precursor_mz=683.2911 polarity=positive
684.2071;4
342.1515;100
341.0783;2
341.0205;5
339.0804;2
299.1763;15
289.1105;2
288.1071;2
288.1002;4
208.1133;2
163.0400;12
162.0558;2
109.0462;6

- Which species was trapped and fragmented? [2M+H]+
- Molecular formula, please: C20H20FNO3
- What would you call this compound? 2-(3-{cyclobutyl[(2-fluorophenyl)methyl]carbamoyl}phenyl)acetic acid
- Structure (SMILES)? N(Cc1ccccc1F)(C(=O)c1cccc(CC(=O)O)c1)C1CCC1
- MS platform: Bruker timsTOF Pro 2
- Which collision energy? stepped 20/40/60 eV
- Collision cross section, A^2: 233.9
